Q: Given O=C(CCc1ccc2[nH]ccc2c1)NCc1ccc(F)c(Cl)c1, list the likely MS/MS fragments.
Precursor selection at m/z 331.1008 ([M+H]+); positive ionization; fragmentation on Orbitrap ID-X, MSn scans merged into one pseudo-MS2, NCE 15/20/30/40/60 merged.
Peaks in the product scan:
Small peaks [≤ 5 %]: 108.0368 105.0446
Mid-size peaks [5–30 %]: 331.1005 314.0745 160.0323 107.0290 103.0541 95.0490 77.0384
Big peaks [> 30 %]: 172.0757 143.0058 130.0651
